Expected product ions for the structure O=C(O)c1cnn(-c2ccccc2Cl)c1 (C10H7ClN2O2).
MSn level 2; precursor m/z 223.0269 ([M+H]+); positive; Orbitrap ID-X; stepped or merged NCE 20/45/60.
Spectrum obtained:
peak_mz:
223.0269 117.0569 179.0371 138.0102 139.0054 178.0052 129.0098 116.0491 152.0258 89.0382 150.0102 144.0679 162.0103 205.0163 75.0226 134.0597 122.9992 125.0149
rel_int:
100 20 18 18 14 11 11 9 8 8 7 6 6 5 5 4 4 4
label:
[C10H8ClN2O2+] - [C9H8ClN2+] - - - - - - - - [C9H8N2+] [C9H5ClN+] [C10H6ClN2O+] [C6H3+] - - [C7H6Cl+]
